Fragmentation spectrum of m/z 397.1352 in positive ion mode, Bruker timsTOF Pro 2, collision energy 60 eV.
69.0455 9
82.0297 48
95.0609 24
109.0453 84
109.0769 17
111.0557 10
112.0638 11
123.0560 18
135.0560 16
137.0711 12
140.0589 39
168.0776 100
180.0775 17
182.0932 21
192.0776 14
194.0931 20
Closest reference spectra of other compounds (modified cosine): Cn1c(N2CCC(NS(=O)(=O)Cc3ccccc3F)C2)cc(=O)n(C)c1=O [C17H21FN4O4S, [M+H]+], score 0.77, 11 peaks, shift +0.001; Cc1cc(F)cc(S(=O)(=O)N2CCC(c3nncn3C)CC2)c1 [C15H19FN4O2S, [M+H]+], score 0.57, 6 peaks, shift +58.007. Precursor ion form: [M+H]+. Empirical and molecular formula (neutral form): C17H21FN4O4S. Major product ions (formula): 112.0638 C5H8N2O+; 111.0557 C5H7N2O+; 109.0453 C7H6F+; 95.0609 C5H7N2+. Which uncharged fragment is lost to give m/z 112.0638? C12H14FN2O3S. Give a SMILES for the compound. Cc1ccc(F)cc1S(=O)(=O)NC1CCN(c2cc(=O)n(C)c(=O)n2C)C1.
